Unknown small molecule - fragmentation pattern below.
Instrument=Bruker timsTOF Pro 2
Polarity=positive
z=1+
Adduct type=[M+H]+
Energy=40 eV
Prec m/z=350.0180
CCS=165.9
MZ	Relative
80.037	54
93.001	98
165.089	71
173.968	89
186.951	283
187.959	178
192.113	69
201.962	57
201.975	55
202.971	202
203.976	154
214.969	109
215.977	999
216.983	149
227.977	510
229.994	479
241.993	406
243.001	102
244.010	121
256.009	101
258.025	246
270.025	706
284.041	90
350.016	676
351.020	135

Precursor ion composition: C11H17BrN3O3S+
The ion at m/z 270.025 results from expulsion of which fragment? CH4O2S
Anyone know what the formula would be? C11H16BrN3O3S
Which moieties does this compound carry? methoxy, aniline nitrogen, pyrimidine, aryl bromide
Translate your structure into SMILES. C1C(C)CS(=O)(=O)CCN1c1ncc(Br)c(OC)n1
